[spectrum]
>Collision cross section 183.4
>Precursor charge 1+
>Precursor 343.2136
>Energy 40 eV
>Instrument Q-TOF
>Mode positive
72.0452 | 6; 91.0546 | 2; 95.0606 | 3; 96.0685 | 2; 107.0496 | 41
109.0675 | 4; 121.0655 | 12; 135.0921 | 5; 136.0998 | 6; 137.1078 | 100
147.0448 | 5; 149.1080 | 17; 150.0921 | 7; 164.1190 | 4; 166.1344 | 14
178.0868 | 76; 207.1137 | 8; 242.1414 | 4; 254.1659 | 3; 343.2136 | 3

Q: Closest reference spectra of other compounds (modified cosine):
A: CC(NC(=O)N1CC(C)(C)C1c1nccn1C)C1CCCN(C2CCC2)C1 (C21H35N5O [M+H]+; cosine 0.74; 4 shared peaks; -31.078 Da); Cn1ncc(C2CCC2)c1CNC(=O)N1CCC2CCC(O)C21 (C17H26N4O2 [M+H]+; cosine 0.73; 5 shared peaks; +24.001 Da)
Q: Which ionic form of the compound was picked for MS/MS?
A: [M+H]+
Q: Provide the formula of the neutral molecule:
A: C19H26N4O2
Q: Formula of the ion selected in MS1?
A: C19H27N4O2+
Q: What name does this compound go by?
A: N-methyl-2-(2-{[({2-methyl-5H,6H,7H,8H-imidazo[1,2-a]pyridin-8-yl}methyl)amino]methyl}phenoxy)acetamide
Q: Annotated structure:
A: CNC(=O)COc1ccccc1CNCC1CCCn2cc(C)nc21
